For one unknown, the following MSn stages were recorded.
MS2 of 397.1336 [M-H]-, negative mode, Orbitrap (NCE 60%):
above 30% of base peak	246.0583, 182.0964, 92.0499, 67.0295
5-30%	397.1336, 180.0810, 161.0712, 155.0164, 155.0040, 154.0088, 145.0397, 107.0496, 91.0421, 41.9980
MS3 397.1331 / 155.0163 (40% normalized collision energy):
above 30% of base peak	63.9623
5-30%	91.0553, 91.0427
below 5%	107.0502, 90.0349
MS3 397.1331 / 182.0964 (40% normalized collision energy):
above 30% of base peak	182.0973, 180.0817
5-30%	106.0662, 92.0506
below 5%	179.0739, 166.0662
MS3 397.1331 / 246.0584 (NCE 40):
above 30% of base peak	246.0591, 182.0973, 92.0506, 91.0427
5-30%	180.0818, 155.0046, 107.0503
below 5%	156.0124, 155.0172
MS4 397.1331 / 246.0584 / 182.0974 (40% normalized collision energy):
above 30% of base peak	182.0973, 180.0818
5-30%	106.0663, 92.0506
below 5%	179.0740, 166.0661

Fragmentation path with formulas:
C20H21N4O3S-, minus C13H14N4O gives C7H7O2S-
C20H21N4O3S-, minus C7H9N3O gives C13H12NO2S-
{"formula": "C20H22N4O3S", "smiles": "Cc1ccc(S(=O)(=O)Nc2ccccc2C(=O)NCCCn2ccnc2)cc1"}
